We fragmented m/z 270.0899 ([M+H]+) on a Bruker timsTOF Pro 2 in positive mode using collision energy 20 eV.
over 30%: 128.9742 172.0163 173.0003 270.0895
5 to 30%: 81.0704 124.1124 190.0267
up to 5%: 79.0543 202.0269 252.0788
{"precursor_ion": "C13H17ClNO3+", "formula": "C13H16ClNO3", "rdbe": "6", "smiles": "O=C(c1ccc(Cl)o1)N1CCOC2CCCCC21", "name": "4-(5-chlorofuran-2-carbonyl)-octahydro-2H-1,4-benzoxazine"}
